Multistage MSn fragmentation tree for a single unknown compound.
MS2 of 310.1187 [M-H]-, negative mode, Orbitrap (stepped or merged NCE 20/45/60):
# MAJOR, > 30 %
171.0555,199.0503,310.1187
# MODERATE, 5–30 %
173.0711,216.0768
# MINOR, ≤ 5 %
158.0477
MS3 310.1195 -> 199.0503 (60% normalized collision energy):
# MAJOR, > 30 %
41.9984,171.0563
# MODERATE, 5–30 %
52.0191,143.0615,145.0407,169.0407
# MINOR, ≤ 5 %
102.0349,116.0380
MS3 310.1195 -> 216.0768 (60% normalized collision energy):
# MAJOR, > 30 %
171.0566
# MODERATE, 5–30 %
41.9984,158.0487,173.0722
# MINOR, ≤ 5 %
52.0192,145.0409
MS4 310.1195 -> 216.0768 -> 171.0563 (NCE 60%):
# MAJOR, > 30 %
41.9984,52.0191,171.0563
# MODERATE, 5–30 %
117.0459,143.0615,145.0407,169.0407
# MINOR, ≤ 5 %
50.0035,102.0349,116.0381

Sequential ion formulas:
C17H16N3O3- -(C6H9NO)-> C11H7N2O2-
C17H16N3O3- -(C6H6O)-> C11H10N3O2- -(CH3NO)-> C10H7N2O-
1. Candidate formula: C17H17N3O3
2. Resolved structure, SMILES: O=C(CCc1nc(=O)c2ccccc2[nH]1)NCCc1ccco1
